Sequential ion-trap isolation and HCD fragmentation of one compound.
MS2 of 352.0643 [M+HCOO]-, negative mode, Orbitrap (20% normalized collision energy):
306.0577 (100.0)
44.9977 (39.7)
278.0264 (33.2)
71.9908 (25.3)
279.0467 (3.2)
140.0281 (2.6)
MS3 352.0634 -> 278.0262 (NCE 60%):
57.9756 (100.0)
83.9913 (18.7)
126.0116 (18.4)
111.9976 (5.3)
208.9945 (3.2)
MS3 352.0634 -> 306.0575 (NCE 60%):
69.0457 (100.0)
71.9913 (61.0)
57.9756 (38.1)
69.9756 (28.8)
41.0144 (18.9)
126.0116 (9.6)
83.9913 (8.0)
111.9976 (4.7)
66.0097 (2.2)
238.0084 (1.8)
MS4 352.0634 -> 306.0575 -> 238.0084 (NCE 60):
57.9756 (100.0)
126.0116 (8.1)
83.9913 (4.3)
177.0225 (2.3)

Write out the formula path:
C14H15ClN5O2S- -(C3H6O2)-> C11H9ClN5S-
C14H15ClN5O2S- -(CH2O2)-> C13H13ClN5S- -(C4H6N)-> C9H7ClN4S-
Deduce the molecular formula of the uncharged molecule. C13H14ClN5S. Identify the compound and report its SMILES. c1cc(NCc2nnc(SCC#N)n2CC)ccc1Cl.
